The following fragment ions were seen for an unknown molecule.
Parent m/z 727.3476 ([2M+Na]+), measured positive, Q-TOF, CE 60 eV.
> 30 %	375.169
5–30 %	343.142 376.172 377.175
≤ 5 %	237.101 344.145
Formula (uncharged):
C21H24N2O3
Top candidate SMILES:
COC(C(=O)Nc1cccc(CN2CCCCC2=O)c1)c1ccccc1
